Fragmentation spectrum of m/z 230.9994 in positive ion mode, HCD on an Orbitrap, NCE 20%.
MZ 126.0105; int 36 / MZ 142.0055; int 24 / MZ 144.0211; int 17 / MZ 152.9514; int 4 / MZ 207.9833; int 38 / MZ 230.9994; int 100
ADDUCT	[M+H]+
NEUTRAL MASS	229.9917
FORMULA	C8H7ClN2O2S
CLASS	Organoheterocyclic compounds > Thiadiazines > Benzothiadiazines
SMILES	Clc1ccc2c(c1)S(=O)(=O)N=C(C)N2
NAME	diazoxide
